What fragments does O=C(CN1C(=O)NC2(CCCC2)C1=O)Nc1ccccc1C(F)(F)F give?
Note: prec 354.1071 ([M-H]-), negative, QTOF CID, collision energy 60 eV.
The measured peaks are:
100.018 22 C7H2N-
106.067 4 C7H8N-
110.060 3 C6H8NO-
120.025 30 C7H3FN-
140.032 20 C7H4F2N-
150.056 2 C8H8NO2-
153.067 61 C7H9N2O2-
160.039 100 C7H5F3N-
Collision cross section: 177.5
